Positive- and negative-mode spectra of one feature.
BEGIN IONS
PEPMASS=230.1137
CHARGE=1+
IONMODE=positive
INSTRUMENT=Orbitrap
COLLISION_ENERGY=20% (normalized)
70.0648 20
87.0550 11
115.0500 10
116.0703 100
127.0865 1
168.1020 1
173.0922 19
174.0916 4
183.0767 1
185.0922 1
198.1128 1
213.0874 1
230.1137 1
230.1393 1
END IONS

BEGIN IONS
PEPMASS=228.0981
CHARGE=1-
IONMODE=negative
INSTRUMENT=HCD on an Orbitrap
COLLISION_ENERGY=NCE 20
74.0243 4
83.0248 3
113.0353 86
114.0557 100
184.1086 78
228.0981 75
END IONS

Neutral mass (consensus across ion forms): 229.1064 from 230.1137 as [M+H]+, 229.1054 from 228.0981 as [M-H]-
formula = C9H15N3O4
fragments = from the [M-H]- precursor, 184.1086 C8H14N3O2-, 114.0557 C5H8NO2-, 113.0353 C4H5N2O2-, 83.0248 C3H3N2O-, 74.0243 C2H4NO2-
name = H-Gly-Gly-Pro-OH
smiles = NCC(=O)NCC(=O)N1CCCC1C(=O)O
